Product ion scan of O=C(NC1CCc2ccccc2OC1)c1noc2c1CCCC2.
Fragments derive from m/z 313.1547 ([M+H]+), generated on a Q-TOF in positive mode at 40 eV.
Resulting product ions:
strong (above 30% of base peak)	91.0550 [C7H7+]	107.0500 [C7H7O+]	119.0865 [C9H11+]	147.0812 [C10H11O+]	150.0559 [C8H8NO2+]
medium (5-30%)	77.0396 [C6H5+]	122.0611 [C7H8NO+]	129.0703 [C10H9+]	132.0576 [C9H8O+]
weak (below 5%)	117.0708 [C9H9+]	119.0500 [C8H7O+]	145.0657 [C10H9O+]
